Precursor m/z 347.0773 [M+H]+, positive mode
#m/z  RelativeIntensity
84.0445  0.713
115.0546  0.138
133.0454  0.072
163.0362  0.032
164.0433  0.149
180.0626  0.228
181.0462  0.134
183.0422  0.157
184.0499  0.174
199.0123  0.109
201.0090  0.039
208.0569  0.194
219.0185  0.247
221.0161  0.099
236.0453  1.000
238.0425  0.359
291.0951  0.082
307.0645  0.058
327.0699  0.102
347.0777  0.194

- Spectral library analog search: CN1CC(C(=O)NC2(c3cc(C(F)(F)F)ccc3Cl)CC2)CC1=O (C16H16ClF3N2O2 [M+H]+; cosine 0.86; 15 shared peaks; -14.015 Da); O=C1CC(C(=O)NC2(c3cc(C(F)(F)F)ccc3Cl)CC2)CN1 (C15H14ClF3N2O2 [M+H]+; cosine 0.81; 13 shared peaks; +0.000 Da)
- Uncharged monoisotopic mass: 346.0696
- Proposed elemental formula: C15H14ClF3N2O2
- Main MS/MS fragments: 236.0453 C10H10ClF3N+; 219.0185 C10H7ClF3+; 84.0445 C4H6NO+
- What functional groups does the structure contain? amide; lactam; benzene ring; trifluoromethyl; aryl chloride
- Report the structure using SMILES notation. C1(=O)CCC(C(=O)NC2(c3cc(C(F)(F)F)ccc3Cl)CC2)N1
- Instrument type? Bruker timsTOF Pro 2
- CE: 20/40/60 eV combined
- CCS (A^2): 181.1
